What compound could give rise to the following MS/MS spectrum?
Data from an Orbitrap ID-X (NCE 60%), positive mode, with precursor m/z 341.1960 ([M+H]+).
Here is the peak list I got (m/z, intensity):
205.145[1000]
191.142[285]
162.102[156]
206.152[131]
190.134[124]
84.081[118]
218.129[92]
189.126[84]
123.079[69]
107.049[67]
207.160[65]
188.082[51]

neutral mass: 340.1899
fragments: 205.145 C11H17N4+, 191.142 C11H17N3+, 162.102 C9H12N3+
diagnostic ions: 84.081 = tetrahydropyridinium (piperidine type)
formula: C19H24N4O2
smiles: Cc1cc(CNC(=O)COc2ccccc2)nc(N2CCCCC2)n1
